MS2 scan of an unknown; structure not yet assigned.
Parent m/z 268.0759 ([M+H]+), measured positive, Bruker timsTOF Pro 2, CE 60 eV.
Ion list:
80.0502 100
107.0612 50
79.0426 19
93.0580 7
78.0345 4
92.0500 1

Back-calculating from [M+H]+, 268.0759 - 1.0073 yields a neutral mass of 267.0686 Da.
29 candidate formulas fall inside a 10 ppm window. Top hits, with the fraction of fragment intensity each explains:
C11H11ClFN5 -0.3 ppm, 100%
C11H13N3O3S +3.2 ppm, 100%
C12H6FN7 +6.6 ppm, 100%
Coverage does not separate C11H13N3O3S from C12H6FN7; the formula is C11H13N3O3S (+3.2 ppm, RDBE 7).
Assign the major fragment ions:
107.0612 C6H7N2+, loss of C5H7NO3S
93.0580 C6H7N+, loss of C5H7N2O3S
80.0502 C5H6N+, loss of C6H8N2O3S
79.0426 C5H5N+, loss of C6H9N2O3S
78.0345 C5H4N+, loss of C6H10N2O3S
With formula C11H13N3O3S, the structure that explains the spectrum is Cc1noc(C)c1S(=O)(=O)NCc1ccncc1.
